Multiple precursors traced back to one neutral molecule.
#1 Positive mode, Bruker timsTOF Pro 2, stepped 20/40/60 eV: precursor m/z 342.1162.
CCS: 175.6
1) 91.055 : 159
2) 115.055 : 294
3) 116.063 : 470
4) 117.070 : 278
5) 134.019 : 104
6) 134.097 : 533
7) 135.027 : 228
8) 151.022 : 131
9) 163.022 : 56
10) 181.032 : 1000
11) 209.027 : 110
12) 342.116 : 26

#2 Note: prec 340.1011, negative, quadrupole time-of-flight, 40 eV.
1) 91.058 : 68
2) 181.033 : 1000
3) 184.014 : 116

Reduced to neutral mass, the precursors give 341.1089 from 342.1162 as [M+H]+, 341.1084 from 340.1011 as [M-H]-.
Empirical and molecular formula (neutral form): C19H19NO3S
Fragmentation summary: from the [M+H]+ precursor, 181.032 C9H9O2S+; 134.097 C9H12N+; 117.070 C9H9+; 116.063 C9H8+; 115.055 C9H7+
Top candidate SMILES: O=C(NC1(c2ccccc2)CC1)C1CCS(=O)(=O)c2ccccc21
